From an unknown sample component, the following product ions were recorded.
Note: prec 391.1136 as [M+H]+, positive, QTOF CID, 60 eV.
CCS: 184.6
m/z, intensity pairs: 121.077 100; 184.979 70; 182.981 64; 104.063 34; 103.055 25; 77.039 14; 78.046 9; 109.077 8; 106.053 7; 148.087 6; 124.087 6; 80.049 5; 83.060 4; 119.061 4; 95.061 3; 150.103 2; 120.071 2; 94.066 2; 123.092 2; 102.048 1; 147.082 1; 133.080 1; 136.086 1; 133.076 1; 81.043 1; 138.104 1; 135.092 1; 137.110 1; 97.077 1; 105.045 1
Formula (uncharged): C18H23BrN4O
Resolved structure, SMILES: CC(=O)NC1CN(Cc2ccc(C)c(Br)c2)CC1c1nccn1C
